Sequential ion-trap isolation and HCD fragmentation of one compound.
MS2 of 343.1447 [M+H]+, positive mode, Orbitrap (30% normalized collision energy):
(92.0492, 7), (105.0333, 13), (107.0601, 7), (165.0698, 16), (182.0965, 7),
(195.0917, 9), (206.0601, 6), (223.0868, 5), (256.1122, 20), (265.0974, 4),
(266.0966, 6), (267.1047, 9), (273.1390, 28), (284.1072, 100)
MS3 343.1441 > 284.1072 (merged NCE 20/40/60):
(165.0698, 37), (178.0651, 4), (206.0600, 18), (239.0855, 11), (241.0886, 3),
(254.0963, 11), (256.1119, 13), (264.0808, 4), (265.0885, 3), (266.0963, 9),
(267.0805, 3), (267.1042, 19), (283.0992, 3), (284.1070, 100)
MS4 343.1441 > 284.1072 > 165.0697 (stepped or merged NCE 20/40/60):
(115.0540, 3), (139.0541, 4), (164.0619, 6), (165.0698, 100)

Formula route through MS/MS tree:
C22H19N2O2+ -(C2H5NO)-> C20H14NO+ -(C7H5NO)-> C13H9+
formula	C22H18N2O2
smiles	CC1=NN(c2ccccc2)C(=O)C(c2ccccc2)(c2ccccc2)O1
